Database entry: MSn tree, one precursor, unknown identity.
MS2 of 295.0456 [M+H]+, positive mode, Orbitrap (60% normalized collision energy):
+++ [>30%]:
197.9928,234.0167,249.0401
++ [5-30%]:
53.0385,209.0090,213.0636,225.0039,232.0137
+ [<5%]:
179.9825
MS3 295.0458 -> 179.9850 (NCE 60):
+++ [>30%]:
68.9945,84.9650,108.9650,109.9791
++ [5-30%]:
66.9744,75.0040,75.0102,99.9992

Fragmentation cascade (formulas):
C11H11ClF3N2O2+ -(C3H8F3N)-> C8H3ClNO2+
Formula: C11H10ClF3N2O2
Smiles: O=C(O)C1CCCN1c1ncc(C(F)(F)F)cc1Cl
